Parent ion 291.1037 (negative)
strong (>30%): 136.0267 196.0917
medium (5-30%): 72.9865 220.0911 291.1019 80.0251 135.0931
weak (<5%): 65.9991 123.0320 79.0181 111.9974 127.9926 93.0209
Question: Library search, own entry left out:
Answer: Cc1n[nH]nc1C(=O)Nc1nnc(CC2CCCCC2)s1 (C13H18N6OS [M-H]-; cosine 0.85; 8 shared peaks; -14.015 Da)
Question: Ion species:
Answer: [M-H]-
Question: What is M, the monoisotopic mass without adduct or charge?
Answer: 292.1106
Question: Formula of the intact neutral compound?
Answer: C12H16N6OS
Question: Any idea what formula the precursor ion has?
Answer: C12H15N6OS-
Question: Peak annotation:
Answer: 196.0917 C9H14N3S-, 127.9926 C3H2N3OS-, 111.9974 C3H2N3S-, 80.0251 C3H2N3-
Question: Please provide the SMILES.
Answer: O=C(Nc1nnc(CC2CCCCC2)s1)c1c[nH]nn1
Question: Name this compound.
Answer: N-[5-(cyclohexylmethyl)-1,3,4-thiadiazol-2-yl]-1H-1,2,3-triazole-4-carboxamide
Question: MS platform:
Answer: Bruker timsTOF Pro 2
Question: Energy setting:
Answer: 40 eV
Question: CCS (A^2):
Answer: 174.5
